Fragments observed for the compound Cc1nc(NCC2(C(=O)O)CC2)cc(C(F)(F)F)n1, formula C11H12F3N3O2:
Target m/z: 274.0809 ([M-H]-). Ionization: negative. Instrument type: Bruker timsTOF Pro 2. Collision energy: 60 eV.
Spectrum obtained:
idx,mass/charge,int,label
1,176.0444,100,C6H5F3N3-
2,65.0152,69,
3,68.9965,28,CF3-
4,135.0164,22,
5,135.0208,13,
6,106.0412,10,C5H4N3-
CCS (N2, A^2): 162.8
